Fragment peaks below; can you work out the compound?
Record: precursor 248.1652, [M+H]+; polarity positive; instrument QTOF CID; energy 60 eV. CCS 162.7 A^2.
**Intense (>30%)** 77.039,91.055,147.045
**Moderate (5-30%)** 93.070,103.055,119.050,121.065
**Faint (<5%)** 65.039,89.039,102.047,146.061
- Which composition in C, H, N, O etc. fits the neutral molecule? C15H21NO2
- Give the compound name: N-(2-ethylbutyl)-2,3-dihydro-1-benzofuran-5-carboxamide
- Proposed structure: CCC(CC)CNC(=O)c1ccc2c(c1)CCO2
